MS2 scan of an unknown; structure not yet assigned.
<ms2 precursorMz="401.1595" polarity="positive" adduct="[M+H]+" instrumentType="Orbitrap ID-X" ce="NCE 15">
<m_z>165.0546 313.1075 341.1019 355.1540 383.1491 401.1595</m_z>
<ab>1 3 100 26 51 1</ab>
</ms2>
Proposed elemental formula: C22H24O7. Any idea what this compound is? Heteroclitin G. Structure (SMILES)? COC1=C(OC)C(=O)C23C(=C1)CC(C)C2(C)C(O)c1cc2c(c(OC)c13)OCO2. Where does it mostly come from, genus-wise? Kadsura.
